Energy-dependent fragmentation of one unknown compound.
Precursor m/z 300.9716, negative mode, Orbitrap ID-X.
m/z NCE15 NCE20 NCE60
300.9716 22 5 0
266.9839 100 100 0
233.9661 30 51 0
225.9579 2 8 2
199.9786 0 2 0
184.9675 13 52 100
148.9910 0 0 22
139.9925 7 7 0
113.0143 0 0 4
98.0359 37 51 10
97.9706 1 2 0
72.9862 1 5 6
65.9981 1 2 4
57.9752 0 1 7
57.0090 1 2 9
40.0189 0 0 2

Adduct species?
[M-H]-
Label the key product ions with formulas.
233.9661 C7H6Cl2N3S-, 98.0359 C3H4N3O-
Identify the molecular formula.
C10H8Cl2N4OS
Top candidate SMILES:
N#CCC(=O)NNC(=S)Nc1ccc(Cl)c(Cl)c1
Library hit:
iKIX1
